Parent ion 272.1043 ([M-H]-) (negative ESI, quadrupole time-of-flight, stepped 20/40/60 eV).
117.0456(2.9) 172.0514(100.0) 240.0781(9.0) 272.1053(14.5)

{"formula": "C14H15N3O3", "fragments": "240.0781 C13H10N3O2-; 172.0514 C9H6N3O-", "groups": "ester; amide; methoxy; benzene ring; imidazole", "smiles": "COC(=O)C1(C(=O)NCc2nc3ccccc3[nH]2)CC1"}
